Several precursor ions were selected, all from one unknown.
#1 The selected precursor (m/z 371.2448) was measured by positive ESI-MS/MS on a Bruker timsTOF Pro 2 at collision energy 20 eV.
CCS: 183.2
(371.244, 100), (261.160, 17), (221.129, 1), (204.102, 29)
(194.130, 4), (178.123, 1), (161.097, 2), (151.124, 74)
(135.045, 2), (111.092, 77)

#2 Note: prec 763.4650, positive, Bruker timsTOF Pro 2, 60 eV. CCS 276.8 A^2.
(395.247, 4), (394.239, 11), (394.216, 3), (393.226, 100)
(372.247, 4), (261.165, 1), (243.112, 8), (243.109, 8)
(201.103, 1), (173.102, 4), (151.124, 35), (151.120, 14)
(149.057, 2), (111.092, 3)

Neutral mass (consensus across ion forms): 370.2375 from 371.2448 as [M+H]+, 370.2379 from 763.4650 as [2M+Na]+
FORMULA	C21H30N4O2
FRAGMENTS	from the [M+H]+ precursor, 261.160 C15H21N2O2+, 204.102 C12H14NO2+, 194.130 C10H16N3O+, 151.124 C9H15N2+, 111.092 C6H11N2+
SMILES	CCC(NC(=O)N1CCC(c2ccc(OC)cc2)C1)c1c(C)nn(C)c1C
